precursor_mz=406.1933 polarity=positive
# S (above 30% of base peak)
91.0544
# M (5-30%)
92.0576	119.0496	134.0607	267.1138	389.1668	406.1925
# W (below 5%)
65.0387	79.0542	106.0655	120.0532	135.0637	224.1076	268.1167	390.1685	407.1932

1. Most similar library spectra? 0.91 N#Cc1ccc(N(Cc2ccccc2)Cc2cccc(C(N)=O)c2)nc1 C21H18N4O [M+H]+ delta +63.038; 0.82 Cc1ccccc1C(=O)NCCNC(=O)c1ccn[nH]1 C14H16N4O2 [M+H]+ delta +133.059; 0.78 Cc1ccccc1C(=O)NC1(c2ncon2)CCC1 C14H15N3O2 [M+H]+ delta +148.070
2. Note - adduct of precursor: [M+H]+
3. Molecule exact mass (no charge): 405.1853
4. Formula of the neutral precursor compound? C24H24FN3O2
5. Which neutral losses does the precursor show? H3N (ammonia) to 389.1668
6. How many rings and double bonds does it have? 14
7. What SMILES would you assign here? NC(=O)c1cccc(CN(Cc2ccccc2)C(=O)NCCc2ccc(F)cc2)c1
8. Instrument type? Bruker timsTOF Pro 2
9. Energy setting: stepped 20/40/60 eV
10. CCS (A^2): 190.0
